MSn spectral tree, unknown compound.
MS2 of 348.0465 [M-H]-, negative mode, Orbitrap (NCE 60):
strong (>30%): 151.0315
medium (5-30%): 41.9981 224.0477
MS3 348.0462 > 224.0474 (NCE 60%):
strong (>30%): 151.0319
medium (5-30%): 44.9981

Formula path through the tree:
C17H15ClNO3S- -(C6H4OS)-> C11H11ClNO2-
Question: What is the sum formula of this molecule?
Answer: C17H16ClNO3S
Question: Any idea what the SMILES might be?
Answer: O=C(O)C1CN(C(=O)Cc2ccsc2)CC1c1ccc(Cl)cc1
Question: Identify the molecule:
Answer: (3S,4R)-4-(4-chlorophenyl)-1-[2-(thiophen-3-yl)acetyl]pyrrolidine-3-carboxylic acid
